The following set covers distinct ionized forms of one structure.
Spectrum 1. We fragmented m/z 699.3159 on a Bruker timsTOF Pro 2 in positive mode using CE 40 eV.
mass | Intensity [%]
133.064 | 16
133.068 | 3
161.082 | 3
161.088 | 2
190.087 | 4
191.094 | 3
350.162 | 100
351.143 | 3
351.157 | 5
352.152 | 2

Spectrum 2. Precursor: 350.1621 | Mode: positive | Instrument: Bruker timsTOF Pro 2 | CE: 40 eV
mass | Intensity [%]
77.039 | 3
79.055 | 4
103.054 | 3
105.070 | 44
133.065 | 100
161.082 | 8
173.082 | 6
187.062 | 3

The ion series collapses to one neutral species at 349.1543 from 699.3159 as [2M+H]+, 349.1548 from 350.1621 as [M+H]+.
{"formula": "C19H19N5O2", "fragments": "from the [M+H]+ precursor, 173.082 C9H9N4+, 161.082 C8H9N4+, 133.065 C9H9O+, 105.070 C8H9+, 79.055 C6H7+", "smiles": "Cc1cc(C)cc(C(=O)NCC(=O)Nc2cccc(-n3cnnc3)c2)c1"}
